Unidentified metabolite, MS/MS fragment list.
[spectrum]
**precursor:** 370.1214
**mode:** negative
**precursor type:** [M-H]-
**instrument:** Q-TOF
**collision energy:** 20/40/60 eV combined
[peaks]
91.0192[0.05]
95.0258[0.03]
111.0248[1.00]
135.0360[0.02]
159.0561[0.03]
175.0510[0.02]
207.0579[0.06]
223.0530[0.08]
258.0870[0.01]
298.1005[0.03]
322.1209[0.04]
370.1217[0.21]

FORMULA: C19H18FN3O4
SMILES: c1(F)ccccc1OC(C)C(=O)Nc1nonc1-c1ccc(OCC)cc1
